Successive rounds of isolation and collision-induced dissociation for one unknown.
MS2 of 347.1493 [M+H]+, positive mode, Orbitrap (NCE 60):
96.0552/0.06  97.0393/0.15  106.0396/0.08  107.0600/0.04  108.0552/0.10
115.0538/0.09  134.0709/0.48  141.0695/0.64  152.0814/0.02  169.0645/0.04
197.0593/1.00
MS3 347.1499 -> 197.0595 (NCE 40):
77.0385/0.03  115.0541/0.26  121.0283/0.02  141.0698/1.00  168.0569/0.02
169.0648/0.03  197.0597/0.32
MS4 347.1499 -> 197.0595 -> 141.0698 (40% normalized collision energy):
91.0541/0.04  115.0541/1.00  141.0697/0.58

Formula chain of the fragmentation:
C20H19N4O2+ -(C7H10N4)-> C13H9O2+ -(C2O2)-> C11H9+
Q: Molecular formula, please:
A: C20H18N4O2
Q: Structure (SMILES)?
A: O=C(c1ccc(Oc2ccccc2)cc1)N1CC(Nc2ncccn2)C1
